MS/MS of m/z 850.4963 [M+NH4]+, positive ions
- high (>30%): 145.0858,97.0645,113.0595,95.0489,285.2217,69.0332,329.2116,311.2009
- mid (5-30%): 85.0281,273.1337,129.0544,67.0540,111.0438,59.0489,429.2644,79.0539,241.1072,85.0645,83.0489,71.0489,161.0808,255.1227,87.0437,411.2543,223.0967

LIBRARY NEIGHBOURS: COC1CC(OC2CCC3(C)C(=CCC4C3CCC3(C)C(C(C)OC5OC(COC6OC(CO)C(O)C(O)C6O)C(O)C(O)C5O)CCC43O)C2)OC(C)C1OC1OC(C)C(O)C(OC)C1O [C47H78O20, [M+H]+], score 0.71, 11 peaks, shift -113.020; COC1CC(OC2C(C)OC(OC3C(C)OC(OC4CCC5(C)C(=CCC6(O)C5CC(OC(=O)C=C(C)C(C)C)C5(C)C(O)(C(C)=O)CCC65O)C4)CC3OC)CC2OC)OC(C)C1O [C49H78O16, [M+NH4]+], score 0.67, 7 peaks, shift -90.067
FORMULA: C45H68O14
CLASS: Lipids and lipid-like molecules > Steroids and steroid derivatives > Steroid esters
NP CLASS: Terpenoids; Steroids
SMILES: CC=C(C)C(=O)OC1C2C3(C)CCC(OC4CC(OC)C(OC5OC(C)C(O)C(OC)C5O)C(C)O4)CC3CCC23OC32CCC(C(C)=O)C2(C)C1OC(=O)C(C)=CC
NAME: Marsdenoside B
MAIN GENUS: Marsdenia
INSTRUMENT: Orbitrap ID-X
COLLISION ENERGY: NCE 15/20/60 merged
